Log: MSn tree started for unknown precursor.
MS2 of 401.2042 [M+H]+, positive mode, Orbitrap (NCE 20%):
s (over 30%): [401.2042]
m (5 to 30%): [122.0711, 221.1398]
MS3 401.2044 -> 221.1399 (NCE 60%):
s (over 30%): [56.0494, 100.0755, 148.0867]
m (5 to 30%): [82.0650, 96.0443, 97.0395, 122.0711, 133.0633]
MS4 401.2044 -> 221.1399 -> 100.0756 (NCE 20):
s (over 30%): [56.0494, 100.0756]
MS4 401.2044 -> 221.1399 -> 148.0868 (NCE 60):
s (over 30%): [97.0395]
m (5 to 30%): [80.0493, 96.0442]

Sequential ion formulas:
C18H25N8O3+ -(C7H8N4O2)-> C11H17N4O+ -(C6H7N3)-> C5H10NO+
C18H25N8O3+ -(C7H8N4O2)-> C11H17N4O+ -(C3H7NO)-> C8H10N3+
Question: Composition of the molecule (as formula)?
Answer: C18H24N8O3
Question: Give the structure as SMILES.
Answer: Cn1c(=O)c2c(ncn2CC(O)CN2CCN(c3ncccn3)CC2)n(C)c1=O
